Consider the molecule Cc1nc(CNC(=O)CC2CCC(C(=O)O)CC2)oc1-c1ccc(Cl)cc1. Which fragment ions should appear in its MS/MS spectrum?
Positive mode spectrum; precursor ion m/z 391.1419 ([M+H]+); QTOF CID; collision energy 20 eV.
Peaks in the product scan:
# Peak m/z | Int. (%) | assignment
391.142 | 99.7 | C20H24ClN2O4+
345.136 | 2.8 | C19H22ClN2O2+
223.064 | 44.6 | C11H12ClN2O+
206.037 | 100.0 | C11H9ClNO+
194.037 | 2.2 | C10H9ClNO+
169.086 | 4.3 | C9H13O3+
137.015 | 5.9 | 
123.080 | 2.2 | C8H11O+
95.085 | 4.2 | C7H11+
